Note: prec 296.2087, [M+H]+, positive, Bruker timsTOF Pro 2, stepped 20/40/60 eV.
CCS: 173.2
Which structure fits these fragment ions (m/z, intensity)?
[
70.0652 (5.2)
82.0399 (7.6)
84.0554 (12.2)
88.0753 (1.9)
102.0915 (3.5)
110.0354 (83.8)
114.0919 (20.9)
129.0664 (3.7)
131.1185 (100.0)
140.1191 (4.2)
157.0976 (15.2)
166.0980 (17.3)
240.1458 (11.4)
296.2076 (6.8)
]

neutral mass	295.2008
precursor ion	C14H26N5O2+
fragments	131.1185 C6H15N2O+; 114.0919 C6H12NO+; 110.0354 C4H4N3O+
formula	C14H25N5O2
rdbe	5
groups	secondary amine; urea; pyrazole
smiles	CC(C)(C)n1nccc1NC(=O)NCC1CNCCCO1
